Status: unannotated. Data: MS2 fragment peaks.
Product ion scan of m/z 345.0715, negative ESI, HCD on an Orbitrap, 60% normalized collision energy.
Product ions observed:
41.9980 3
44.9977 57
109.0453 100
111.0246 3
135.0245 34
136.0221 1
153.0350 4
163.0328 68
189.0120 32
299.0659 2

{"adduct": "[M+HCOO]-", "formula": "C16H13FN2OS", "smiles": "Cc1nc2ccc(NC(=O)Cc3ccc(F)cc3)cc2s1"}
